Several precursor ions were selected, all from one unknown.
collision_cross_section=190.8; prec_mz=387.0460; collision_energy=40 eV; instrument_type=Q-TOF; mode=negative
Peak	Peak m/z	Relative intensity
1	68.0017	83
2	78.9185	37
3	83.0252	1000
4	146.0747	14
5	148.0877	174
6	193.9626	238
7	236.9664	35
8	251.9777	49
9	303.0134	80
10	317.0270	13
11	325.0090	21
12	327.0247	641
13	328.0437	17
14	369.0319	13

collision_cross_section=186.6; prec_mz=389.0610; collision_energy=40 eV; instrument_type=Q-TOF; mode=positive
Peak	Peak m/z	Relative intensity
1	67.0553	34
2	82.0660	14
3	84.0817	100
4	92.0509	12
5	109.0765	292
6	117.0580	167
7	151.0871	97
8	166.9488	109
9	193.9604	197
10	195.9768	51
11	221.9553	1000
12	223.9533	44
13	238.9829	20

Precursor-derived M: 388.0533 from 387.0460 as [M-H]-, 388.0537 from 389.0610 as [M+H]+.
{"formula": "C17H17BrN4O2", "fragments": "from the [M-H]- precursor, 327.0247 C15H12BrN4-; 193.9626 C8H5BrN-; 148.0877 C8H10N3-; 83.0252 C3H3N2O-; 68.0017 C2N2O-", "smiles": "Cc1nc(C2(NC(=O)c3cc4ccc(Br)cc4[nH]3)CCCC2)no1"}
